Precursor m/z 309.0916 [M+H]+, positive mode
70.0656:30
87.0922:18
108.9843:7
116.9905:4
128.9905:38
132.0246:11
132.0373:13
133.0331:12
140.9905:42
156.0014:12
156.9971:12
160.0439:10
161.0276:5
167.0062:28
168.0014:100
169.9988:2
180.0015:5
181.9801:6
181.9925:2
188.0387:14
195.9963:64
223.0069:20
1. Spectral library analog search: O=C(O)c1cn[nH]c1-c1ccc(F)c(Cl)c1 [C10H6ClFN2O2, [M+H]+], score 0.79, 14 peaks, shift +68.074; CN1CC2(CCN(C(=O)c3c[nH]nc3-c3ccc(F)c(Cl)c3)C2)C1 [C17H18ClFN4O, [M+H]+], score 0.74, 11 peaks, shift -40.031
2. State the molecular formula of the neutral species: C14H14ClFN4O
3. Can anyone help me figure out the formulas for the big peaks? 223.0069 C10H5ClFN2O+; 128.9905 C6H3ClF+; 70.0656 C4H8N+
4. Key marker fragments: 70.0656 = pyrrolinium (proline/pyrrolidine immonium)
5. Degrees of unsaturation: 9
6. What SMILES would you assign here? NC1CCN(C(=O)c2c[nH]nc2-c2ccc(F)c(Cl)c2)C1
7. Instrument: Bruker timsTOF Pro 2
8. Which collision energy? 60 eV
9. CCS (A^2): 169.5
